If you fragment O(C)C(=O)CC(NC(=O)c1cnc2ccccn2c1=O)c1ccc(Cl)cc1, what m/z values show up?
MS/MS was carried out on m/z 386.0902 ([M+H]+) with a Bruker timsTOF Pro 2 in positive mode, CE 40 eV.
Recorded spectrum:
78.034:11 91.055:3 105.045:24 147.056:9 155.026:62 165.011:2 173.035:100 175.048:4
CCS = 190.3
